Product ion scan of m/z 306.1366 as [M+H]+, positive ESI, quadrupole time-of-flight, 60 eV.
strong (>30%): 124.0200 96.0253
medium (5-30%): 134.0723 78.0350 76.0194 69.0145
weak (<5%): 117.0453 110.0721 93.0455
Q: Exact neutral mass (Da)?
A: 305.1288
Q: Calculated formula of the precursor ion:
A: C14H17FN5O2+
Q: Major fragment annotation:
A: 124.0200 C6H3FNO+, 96.0253 C5H3FN+
Q: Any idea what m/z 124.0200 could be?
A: C6H3FNO+
Q: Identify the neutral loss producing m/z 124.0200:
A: C8H14N4O
Q: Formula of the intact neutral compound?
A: C14H16FN5O2
Q: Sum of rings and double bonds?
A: 9
Q: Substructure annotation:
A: amide; methoxy; pyridine; pyrrolidine; aryl fluoride
Q: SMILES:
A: COC1CC(c2nc(C)n[nH]2)N(C(=O)c2ccncc2F)C1
